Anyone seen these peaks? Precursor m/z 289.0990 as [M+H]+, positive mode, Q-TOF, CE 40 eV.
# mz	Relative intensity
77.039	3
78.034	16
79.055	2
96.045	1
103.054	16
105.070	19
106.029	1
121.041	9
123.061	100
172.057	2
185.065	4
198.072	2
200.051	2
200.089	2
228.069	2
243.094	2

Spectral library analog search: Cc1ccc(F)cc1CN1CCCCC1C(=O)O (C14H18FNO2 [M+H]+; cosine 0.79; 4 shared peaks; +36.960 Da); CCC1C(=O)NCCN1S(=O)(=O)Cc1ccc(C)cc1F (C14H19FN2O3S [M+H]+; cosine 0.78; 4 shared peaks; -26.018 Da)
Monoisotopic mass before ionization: 288.0910
Possible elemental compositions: C10H17ClN6S (-2.3 ppm), C15H13FN2O3 (+2.4 ppm), C13H18FO4P (-3.3 ppm), C11H22Cl2O4 (+7.7 ppm); 46 CHNOPSFCl formulas within 10 ppm
What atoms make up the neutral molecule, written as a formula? C15H13FN2O3
Note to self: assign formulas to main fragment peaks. 123.061 C8H8F+, 105.070 C8H9+, 78.034 C5H4N+
If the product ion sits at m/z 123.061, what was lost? C7H6N2O3
Diagnostic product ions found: 77.039 = phenyl
RDBE: 10
Please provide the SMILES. CC(NC(=O)c1ccnc(C(=O)O)c1)c1ccc(F)cc1
